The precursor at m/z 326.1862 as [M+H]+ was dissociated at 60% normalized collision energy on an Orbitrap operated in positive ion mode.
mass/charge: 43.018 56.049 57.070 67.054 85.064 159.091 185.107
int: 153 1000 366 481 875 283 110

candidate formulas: C19H23N3O2 (-0.3 ppm), C12H23N9S (-2.4 ppm), C13H29Cl2N5 (-3.3 ppm), C14H23F4N3O (+3.7 ppm), C16H24FN3O3 (-3.8 ppm); 13 CHNOPSFCl formulas within 5 ppm
formula: C19H23N3O2
fragments: 159.091 C10H11N2+, 85.064 C5H9O+, 67.054 C5H7+, 57.070 C4H9+, 56.049 C3H6N+
diagnostic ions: 57.070 = butyl cation
smiles: O=C(C1CCOCC1)N1CC(n2c(C3CC3)nc3ccccc32)C1
